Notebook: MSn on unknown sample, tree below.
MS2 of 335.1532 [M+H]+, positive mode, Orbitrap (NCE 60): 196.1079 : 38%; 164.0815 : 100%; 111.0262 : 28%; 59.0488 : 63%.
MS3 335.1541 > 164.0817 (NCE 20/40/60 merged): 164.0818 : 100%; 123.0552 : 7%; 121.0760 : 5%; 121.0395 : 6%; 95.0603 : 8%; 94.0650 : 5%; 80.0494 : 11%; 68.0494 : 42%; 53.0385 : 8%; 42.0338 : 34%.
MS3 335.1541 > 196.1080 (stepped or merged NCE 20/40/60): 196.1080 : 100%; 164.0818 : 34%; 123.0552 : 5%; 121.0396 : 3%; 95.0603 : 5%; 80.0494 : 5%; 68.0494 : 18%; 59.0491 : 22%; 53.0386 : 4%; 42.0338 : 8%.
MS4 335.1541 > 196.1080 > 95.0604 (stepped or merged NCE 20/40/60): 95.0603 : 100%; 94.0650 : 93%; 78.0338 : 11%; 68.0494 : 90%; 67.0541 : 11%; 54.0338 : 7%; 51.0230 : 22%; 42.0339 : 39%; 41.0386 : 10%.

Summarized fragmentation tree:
C16H23N4O2S+ -(C8H13NOS)-> C8H10N3O+
C16H23N4O2S+ -(C7H9NS)-> C9H14N3O2+ -(C4H7NO2)-> C5H7N2+
FORMULA: C16H22N4O2S
SMILES: C1CN(C(=O)Nc2c(C)nn(CCOC)c2C)Cc2ccsc21
